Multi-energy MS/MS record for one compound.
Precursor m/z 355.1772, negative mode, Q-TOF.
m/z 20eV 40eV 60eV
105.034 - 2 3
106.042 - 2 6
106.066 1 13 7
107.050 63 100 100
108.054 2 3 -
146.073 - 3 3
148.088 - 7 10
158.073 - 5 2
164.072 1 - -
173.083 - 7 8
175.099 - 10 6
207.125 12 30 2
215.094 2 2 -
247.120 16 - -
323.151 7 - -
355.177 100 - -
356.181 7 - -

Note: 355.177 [C19H23N4O3-] is the top peak at low CE, replaced by 107.050 [C7H7O-] once the energy is high.
Q: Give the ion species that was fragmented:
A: [M-H]-
Q: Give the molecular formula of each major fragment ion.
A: 247.120 C12H15N4O2-, 207.125 C10H15N4O-, 175.099 C9H11N4-, 107.050 C7H7O-, 106.066 C7H8N-
Q: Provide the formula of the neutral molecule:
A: C19H24N4O3
Q: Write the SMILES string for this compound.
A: COC1CC(c2nc(C3CC3)n[nH]2)N(C(=O)COc2ccc(C)cc2)C1
